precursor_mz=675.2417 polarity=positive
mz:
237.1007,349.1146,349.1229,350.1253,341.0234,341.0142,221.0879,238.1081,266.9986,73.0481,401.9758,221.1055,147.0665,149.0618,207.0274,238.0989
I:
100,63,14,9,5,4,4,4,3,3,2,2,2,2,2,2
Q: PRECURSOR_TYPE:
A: [2M+Na]+
Q: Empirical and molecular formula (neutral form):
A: C18H18N2O4
Q: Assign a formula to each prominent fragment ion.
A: 237.1007 C13H14N2NaO+
Q: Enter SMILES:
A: c1ccn(Cc2ccc(C)cc2)c(=O)c1NC(=O)C1CC1C(=O)O
Q: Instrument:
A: Bruker timsTOF Pro 2
Q: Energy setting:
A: 60 eV
Q: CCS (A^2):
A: 238.8
